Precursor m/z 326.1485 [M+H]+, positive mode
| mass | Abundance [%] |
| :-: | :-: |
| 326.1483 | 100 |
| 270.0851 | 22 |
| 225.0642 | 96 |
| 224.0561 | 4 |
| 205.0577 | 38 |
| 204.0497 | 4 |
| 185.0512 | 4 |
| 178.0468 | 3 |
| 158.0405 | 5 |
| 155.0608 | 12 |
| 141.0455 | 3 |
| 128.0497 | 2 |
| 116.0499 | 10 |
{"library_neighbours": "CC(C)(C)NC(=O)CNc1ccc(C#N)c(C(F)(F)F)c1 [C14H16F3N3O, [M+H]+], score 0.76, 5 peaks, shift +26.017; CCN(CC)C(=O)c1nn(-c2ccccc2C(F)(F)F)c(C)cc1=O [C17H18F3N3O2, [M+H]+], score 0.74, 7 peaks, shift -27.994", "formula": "C16H18F3N3O", "rdbe": "8", "smiles": "CC(C)(C)NC(=O)CNc1cc(C(F)(F)F)nc2ccccc12", "instrument": "Bruker timsTOF Pro 2", "collision_energy": "stepped 20/40/60 eV", "ccs": "179.2"}
